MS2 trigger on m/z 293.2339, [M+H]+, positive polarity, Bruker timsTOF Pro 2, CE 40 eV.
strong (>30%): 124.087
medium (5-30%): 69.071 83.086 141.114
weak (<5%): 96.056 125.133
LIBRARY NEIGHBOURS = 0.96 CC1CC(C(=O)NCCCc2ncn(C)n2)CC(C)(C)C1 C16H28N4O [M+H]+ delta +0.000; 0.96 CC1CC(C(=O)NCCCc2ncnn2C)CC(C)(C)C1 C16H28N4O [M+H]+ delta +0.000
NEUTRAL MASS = 292.2263
CANDIDATE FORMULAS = C16H28N4O (+1.1 ppm), C13H29FN4O2 (-2.8 ppm), C14H33N2O2P (-4.6 ppm); 6 CHNOPSFCl formulas within 10 ppm
FORMULA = C16H28N4O
PRECURSOR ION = C16H29N4O+
GROUPS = amide
SMILES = Cc1nc(CCCNC(=O)C2CCC(C(C)C)CC2)n[nH]1
